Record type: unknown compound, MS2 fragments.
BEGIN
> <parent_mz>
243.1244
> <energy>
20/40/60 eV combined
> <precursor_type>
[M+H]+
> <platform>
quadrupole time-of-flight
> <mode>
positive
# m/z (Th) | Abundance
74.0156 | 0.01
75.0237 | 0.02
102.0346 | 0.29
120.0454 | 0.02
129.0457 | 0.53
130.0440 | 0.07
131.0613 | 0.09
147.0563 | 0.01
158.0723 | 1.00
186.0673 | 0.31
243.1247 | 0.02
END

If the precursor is [M+H]+, then M = 243.1244 - 1.0073 = 242.1171 Da.
Q: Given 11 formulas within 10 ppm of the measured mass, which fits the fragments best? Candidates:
C13H14N4O +1.5 ppm, 97%
C10H15FN4O2 -3.2 ppm, 2%
C8H14F4N4 +6.9 ppm, 43%
In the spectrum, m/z 186.0673 is attributed to C10H8N3O+ from C13H14N4O, which C8H14F4N4 cannot reproduce.
Preferred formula C13H14N4O -- +1.5 ppm, RDBE 9, strongest fragment support.
Taking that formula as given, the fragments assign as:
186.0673 C10H8N3O+, loss of C3H7N
158.0723 C9H8N3+, loss of C4H7NO
131.0613 C8H7N2+, loss of C5H8N2O
129.0457 C8H5N2+, loss of C5H10N2O
What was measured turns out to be c12ccccc1ncc(NCC(=O)NC1CC1)n2, i.e. C13H14N4O.
